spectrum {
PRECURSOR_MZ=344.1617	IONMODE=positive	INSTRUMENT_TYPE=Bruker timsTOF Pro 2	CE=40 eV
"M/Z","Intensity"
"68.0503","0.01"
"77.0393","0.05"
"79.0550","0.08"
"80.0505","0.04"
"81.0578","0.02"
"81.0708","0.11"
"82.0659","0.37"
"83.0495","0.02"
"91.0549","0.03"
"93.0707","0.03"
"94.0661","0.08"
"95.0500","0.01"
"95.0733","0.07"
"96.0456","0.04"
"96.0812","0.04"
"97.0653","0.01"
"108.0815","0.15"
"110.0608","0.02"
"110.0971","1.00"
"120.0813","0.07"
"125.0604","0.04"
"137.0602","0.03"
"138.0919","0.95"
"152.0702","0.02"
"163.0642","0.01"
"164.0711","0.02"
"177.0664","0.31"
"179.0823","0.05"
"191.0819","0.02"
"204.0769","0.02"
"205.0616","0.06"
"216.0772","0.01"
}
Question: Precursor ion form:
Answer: [M+H]+
Question: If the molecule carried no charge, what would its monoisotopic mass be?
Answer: 343.1532
Question: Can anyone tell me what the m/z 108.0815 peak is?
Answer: C7H10N+
Question: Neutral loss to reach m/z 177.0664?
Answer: C9H13NO2
Question: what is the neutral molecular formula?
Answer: C18H21N3O4
Question: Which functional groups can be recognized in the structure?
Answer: methoxy; tertiary amine; benzene ring; morpholine; pyrrolidine
Question: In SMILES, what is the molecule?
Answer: COc1ccc(-c2noc(C3CN4CC5CC4(CO3)C5)n2)cc1OC
